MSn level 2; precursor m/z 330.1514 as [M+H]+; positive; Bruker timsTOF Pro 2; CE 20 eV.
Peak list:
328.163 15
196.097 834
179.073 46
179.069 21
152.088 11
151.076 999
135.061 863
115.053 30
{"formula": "C19H20FNO3", "smiles": "COc1ccc(CC(=O)NC2CCc3cc(F)ccc32)cc1OC", "name": "2-(3,4-dimethoxyphenyl)-N-(5-fluoro-2,3-dihydro-1H-inden-1-yl)acetamide"}
